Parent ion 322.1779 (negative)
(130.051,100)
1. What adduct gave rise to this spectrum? [M-H]-
2. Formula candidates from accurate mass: C9H22F5N7 (-1.6 ppm), C16H25N3O4 (+2.1 ppm), C17H26FN3S (+6.3 ppm), C16H28ClF2NO (+7.5 ppm), C16H26ClN5 (-7.7 ppm); 23 CHNOPSFCl formulas within 10 ppm
3. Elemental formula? C16H25N3O4
4. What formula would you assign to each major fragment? 130.051 C5H8NO3-
5. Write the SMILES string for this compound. Cc1nn(CC(C)C)c(C)c1CC(=O)N1CCOC(C(=O)O)C1
6. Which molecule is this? 4-{2-[3,5-dimethyl-1-(2-methylpropyl)-1H-pyrazol-4-yl]acetyl}morpholine-2-carboxylic acid
7. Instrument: Bruker timsTOF Pro 2
8. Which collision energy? 40 eV
9. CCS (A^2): 182.1
